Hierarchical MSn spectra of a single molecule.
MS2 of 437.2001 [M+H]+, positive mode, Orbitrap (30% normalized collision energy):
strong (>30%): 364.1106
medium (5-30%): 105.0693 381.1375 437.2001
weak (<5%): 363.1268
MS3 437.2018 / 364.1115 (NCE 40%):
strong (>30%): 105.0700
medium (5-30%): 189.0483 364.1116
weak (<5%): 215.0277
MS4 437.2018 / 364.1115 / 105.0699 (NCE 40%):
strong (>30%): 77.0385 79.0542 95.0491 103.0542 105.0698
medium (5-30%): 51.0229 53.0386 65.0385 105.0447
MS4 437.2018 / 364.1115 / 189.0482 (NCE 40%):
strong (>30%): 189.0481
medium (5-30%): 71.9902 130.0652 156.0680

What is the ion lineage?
C24H29N4O2S+, minus C4H11N gives C20H18N3O2S+, minus C12H9N3O2S gives C8H9+
C24H29N4O2S+, minus C4H11N gives C20H18N3O2S+, minus C10H9NO2 gives C10H9N2S+
From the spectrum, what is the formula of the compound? C24H28N4O2S. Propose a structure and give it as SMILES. c1cn(-c2ccc(C(=O)NCc3ccc(C)cc3)cc2)c(SCC(=O)NC(C)(C)C)n1.
